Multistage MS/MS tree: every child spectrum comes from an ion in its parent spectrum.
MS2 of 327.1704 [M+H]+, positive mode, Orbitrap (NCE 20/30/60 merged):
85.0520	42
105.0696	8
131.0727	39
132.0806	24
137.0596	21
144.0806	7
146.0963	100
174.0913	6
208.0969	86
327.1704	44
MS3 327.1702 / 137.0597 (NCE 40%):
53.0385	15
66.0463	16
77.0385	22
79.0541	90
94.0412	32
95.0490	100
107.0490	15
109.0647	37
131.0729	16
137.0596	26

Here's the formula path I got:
C19H23N2O3+, minus C11H14N2O gives C8H9O2+
What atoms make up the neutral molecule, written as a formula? C19H22N2O3. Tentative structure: COc1cccc(OCC(=O)N2CCN(C)c3ccccc3C2)c1.
